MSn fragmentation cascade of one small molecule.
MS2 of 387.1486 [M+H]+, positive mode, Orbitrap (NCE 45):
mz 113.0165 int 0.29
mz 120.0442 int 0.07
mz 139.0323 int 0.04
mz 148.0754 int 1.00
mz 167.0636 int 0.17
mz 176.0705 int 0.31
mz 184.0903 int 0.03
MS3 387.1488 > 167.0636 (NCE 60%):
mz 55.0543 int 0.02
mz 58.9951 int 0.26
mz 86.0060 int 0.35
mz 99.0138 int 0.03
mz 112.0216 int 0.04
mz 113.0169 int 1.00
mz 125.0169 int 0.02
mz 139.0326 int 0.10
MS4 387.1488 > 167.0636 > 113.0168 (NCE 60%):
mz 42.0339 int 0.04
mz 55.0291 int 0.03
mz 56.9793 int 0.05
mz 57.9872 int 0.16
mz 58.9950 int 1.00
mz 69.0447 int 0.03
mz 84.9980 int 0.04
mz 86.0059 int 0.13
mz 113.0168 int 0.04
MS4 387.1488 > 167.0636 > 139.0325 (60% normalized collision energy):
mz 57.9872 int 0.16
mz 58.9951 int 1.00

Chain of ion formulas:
C19H23N4O3S+ -(C11H12N2O3)-> C8H11N2S+ -(C4H6)-> C4H5N2S+
C19H23N4O3S+ -(C11H12N2O3)-> C8H11N2S+ -(C2H4)-> C6H7N2S+
Formula	C19H22N4O3S
Smiles	N(C(=O)CN1C(=O)C(C)Oc2ccccc21)C1CCN(c2nccs2)CC1
